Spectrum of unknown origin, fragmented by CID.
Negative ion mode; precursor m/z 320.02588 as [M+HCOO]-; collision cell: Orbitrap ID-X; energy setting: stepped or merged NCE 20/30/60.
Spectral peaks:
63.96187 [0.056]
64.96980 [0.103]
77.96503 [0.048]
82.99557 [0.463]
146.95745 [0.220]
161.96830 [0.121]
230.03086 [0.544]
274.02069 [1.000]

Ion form [M+HCOO]-; neutral M computed as 320.02588 - 44.9982 = 275.0277.
Only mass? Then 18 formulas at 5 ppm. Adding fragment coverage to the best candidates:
C11H6FN5OS -0.1 ppm, 87%
C10H13NO4S2 -3.4 ppm, 100%
C8H7F2N5O2S -4.3 ppm, 87%
In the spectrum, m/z 146.95745 is attributed to C4H3O2S2- from C10H13NO4S2, which C11H6FN5OS cannot reproduce.
Record: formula C10H13NO4S2; mass accuracy -3.4 ppm; RDBE 5; chosen by fragment support.
Fragment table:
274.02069 C10H12NO4S2-, loss of formic acid from the adduct (CH2O2)
230.03086 C9H12NO2S2-, loss of C2H2O4
161.96830 C4H4NO2S2-, loss of C7H10O4
146.95745 C4H3O2S2-, loss of C7H11NO4
82.99557 C4H3S-, loss of C7H11NO6S
Explained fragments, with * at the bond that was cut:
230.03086 *C1CCN(S(=O)(=O)c2cccs2)CC1
161.96830 *N(*)S(=O)(=O)c1cccs1
146.95745 *S(=O)(=O)c1cccs1
82.99557 *c1cccs1
Record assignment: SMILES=O=C(O)C1CCN(S(=O)(=O)c2cccs2)CC1; formula=C10H13NO4S2
